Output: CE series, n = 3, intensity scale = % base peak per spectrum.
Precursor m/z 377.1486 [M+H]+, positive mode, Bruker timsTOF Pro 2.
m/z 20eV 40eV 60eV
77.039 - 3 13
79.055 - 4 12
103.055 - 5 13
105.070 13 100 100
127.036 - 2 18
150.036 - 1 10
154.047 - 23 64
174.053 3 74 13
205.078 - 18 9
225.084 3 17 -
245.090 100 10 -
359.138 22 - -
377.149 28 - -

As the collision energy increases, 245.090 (C11H12F3N2O+) gives way to 105.070 (C8H9+) as the dominant ion.
1. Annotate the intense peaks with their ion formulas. 359.138 C20H18F3N2O+; 245.090 C11H12F3N2O+; 174.053 C8H7F3N+; 154.047 C8H6F2N+; 127.036 C7H5F2+; 105.070 C8H9+; 103.055 C8H7+; 79.055 C6H7+
2. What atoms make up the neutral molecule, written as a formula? C20H19F3N2O2
3. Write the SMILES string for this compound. CC(C(=O)NC1CCN(c2ccccc2C(F)(F)F)C1=O)c1ccccc1
